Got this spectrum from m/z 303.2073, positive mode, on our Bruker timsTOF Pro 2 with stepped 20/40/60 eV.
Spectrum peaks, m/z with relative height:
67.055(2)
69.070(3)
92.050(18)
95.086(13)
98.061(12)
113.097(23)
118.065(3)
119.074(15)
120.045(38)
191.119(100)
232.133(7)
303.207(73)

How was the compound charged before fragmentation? [M+H]+
Exact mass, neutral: 302.1994
Which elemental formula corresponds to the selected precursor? C18H27N2O2+
Major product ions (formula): 191.119 C11H15N2O+; 120.045 C7H6NO+; 119.074 C8H9N+; 113.097 C7H13O+; 92.050 C6H6N+
m/z 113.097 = C7H13O+
Assign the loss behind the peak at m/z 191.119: C7H12O
Molecular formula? C18H26N2O2
RDBE: 7
Which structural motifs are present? amide; aniline nitrogen; benzene ring; pyrrolidine
Compound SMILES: CC(Nc1cccc(C(=O)N2CCCC2)c1)C1CCOCC1
